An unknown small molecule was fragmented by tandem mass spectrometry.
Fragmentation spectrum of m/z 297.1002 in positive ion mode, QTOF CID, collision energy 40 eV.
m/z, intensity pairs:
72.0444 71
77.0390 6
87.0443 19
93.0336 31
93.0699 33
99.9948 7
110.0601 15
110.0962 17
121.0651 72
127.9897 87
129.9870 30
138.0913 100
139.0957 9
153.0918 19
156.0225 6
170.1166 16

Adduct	[M+H]+
Formula	C14H17ClN2O3
Smiles	C1(C(=O)OC)C2CCC(C2)C1NC(=O)c1cc(Cl)c[nH]1
Name	methyl 3-(4-chloro-1H-pyrrole-2-amido)bicyclo[2.2.1]heptane-2-carboxylate
